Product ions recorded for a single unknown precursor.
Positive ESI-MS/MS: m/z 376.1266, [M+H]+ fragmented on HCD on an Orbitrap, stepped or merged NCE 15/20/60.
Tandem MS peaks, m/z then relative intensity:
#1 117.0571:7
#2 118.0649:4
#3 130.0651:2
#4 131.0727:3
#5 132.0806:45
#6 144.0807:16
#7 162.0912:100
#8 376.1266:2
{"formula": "C19H16F3N3O2", "smiles": "OCC1CN(Cc2nc(-c3cccc(C(F)(F)F)c3)no2)c2ccccc21"}
